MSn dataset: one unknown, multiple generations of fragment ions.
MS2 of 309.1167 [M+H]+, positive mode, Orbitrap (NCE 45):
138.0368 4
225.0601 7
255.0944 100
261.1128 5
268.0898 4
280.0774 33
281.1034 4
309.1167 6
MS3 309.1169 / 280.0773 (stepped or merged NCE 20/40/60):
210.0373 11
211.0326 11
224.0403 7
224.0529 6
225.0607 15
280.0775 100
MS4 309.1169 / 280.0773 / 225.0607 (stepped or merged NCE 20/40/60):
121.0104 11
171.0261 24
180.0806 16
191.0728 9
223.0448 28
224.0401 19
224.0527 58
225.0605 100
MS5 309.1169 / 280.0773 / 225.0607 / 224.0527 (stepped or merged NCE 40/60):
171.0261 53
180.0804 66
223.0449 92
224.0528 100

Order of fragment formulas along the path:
C17H17N4S+, minus C2H5 gives C15H12N4S+, minus CHN3 gives C14H11NS+, minus H gives C14H10NS+
- Which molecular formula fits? C17H16N4S
- Chemotaxonomic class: Organoheterocyclic compounds > Thienodiazepines
- Structural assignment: c1(C2=NCc3nnc(C)n3-c3sc(CC)cc32)ccccc1
- Exam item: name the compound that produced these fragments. Deschloroetizolam
